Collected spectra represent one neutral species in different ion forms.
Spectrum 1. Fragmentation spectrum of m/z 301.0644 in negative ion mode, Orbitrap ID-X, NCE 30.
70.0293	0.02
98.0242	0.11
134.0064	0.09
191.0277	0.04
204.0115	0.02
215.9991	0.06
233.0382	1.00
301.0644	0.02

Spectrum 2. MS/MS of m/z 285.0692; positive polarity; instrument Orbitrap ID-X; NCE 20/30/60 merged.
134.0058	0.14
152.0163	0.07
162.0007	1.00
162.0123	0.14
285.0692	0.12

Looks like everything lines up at 302.0717 from 301.0644 as [M-H]-; 302.0725 from 285.0692 as [M+H-H2O]+ neutral.
Q: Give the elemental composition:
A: C15H14N2O3S
Q: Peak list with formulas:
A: from the [M+H-H2O]+ precursor, 162.0007 C8H4NOS+; 134.0058 C7H4NS+
Q: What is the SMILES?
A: CC(O)(CNC(=O)c1ccc2ncsc2c1)c1ccco1
